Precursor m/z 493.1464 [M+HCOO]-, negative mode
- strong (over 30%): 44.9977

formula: C20H22F2N6O2S
smiles: c1(C)ccc(S(=O)(=O)N2CCN(Cc3nnnn3-c3ccc(F)c(F)c3)CC2)c(C)c1
instrument: Orbitrap ID-X
collision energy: NCE 15
